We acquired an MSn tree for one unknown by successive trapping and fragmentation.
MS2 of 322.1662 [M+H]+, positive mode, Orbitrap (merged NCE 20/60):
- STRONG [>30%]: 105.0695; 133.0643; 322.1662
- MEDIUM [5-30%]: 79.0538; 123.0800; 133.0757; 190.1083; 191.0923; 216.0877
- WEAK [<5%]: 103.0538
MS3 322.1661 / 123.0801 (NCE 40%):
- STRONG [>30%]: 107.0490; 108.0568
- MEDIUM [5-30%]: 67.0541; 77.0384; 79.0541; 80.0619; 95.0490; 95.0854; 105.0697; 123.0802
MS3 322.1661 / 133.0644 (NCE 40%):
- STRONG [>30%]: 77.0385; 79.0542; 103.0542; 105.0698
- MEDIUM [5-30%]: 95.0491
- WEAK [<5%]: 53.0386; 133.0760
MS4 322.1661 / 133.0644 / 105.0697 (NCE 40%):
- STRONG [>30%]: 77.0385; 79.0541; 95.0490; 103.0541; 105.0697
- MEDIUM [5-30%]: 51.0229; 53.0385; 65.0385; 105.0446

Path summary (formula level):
C18H20N5O+, minus C9H11N5 gives C9H9O+, minus CO gives C8H9+
Formula:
C18H19N5O
Output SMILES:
N(C(=O)c1cc(C)ccc1C)c1cnc(-n2nc(C)cc2C)nc1
